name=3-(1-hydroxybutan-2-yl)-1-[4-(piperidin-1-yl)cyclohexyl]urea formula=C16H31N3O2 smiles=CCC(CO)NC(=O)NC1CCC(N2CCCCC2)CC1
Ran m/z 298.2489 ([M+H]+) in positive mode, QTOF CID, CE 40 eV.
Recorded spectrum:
81.070	94 (C6H9+)
86.094	55
90.092	100 (C4H12NO+)
98.097	54 (C6H12N+)
209.166	43 (C12H21N2O+)
210.161	48 (C11H20N3O+)
210.169	62
